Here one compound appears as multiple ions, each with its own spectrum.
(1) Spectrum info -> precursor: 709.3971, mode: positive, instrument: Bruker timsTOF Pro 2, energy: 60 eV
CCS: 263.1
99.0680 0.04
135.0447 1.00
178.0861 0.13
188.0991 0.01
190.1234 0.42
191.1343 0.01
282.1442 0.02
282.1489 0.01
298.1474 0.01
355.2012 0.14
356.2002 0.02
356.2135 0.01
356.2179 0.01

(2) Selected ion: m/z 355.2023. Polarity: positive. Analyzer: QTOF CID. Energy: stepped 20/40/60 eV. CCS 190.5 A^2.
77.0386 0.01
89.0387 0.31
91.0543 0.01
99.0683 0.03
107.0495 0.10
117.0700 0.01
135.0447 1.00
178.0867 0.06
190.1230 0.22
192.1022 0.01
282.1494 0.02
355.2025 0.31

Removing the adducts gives 354.1949 from 709.3971 as [2M+H]+; 354.1950 from 355.2023 as [M+H]+.
1. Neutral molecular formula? C21H26N2O3
2. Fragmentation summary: from the [M+H]+ precursor, 190.1230 C12H16NO+, 178.0867 C10H12NO2+, 135.0447 C8H7O2+, 107.0495 C7H7O+, 89.0387 C7H5+
3. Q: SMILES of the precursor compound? CN(CC1OCCN(C)C1c1ccccc1)C(=O)c1cccc(CO)c1
